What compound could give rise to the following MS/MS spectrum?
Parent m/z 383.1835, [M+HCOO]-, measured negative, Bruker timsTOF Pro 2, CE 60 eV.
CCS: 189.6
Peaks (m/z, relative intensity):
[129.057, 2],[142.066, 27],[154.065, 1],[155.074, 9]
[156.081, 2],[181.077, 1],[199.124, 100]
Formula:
C18H22N6O
Detected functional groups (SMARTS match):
urea, benzene ring, indole, piperidine
Structural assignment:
Cn1cnc(CNC(=O)N2CCC(c3c[nH]c4ccccc34)CC2)n1
Identified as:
4-(1H-indol-3-yl)-N-[(1-methyl-1H-1,2,4-triazol-3-yl)methyl]piperidine-1-carboxamide
